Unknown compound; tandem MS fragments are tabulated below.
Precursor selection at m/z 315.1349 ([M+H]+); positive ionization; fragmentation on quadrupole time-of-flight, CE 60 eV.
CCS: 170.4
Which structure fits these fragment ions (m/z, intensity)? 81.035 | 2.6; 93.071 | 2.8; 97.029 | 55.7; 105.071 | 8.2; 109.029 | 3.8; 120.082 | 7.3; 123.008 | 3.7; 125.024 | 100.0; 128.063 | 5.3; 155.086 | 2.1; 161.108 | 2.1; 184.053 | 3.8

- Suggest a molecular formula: C17H18N2O4
- Write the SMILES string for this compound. N1CCN(Cc2occc2C(=O)O)C(c2cccc(C)c2)C1=O
